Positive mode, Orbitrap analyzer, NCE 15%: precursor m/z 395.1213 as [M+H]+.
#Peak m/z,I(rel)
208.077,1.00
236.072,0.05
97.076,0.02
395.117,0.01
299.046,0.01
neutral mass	394.1140
formula	C19H17F3N2O4
groups	amide, methoxy, carbamate, benzene ring, aryl fluoride
smiles	COC(=O)N1CCc2ccc(F)cc2C1C(=O)Nc1cccc(OC(F)F)c1
